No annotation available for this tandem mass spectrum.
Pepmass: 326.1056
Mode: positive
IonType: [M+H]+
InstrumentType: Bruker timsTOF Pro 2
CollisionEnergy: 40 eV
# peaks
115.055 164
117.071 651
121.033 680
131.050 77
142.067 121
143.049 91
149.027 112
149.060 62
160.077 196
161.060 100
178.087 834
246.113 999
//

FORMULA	C15H19NO5S
SMILES	CS(=O)(=O)CCCC(=O)N1CCc2c(cccc2C(=O)O)C1
